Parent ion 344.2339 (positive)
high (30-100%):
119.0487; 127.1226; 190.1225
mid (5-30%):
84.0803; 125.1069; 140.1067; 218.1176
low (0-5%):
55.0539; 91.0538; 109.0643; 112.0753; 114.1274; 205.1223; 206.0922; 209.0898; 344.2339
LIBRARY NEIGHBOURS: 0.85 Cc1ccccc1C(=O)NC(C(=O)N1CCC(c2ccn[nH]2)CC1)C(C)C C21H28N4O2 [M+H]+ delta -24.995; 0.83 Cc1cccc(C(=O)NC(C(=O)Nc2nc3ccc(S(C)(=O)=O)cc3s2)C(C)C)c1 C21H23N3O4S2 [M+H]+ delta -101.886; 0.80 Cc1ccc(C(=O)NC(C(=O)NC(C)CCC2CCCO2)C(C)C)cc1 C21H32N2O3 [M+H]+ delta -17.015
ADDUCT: [M+H]+
FORMULA: C20H29N3O2
FRAGMENTS: 190.1225 C12H16NO+, 127.1226 C7H15N2+, 119.0487 C8H7O+
GROUPS: amide, tertiary amine, benzene ring, piperazine, pyrrolidine
SMILES: C12CCCN1CCN(C(=O)C(NC(=O)c1ccc(C)cc1)C(C)C)C2
INSTRUMENT: Orbitrap ID-X
COLLISION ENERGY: stepped or merged NCE 20/30/60
